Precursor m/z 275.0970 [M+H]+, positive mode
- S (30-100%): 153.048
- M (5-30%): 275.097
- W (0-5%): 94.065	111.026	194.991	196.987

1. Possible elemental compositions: C8H18O10 (-1.0 ppm), C10H12F6N2 (-2.7 ppm), C13H14N4OS (+3.3 ppm); 17 CHNOPSFCl formulas within 5 ppm
2. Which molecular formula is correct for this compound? C13H14N4OS
3. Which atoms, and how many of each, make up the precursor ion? C13H15N4OS+
4. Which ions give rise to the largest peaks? 153.048 C7H9N2S+
5. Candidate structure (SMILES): Nc1nc2c(s1)CC(NC(=O)c1ccncc1)CC2
6. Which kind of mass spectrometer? Orbitrap ID-X
7. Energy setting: NCE 30%
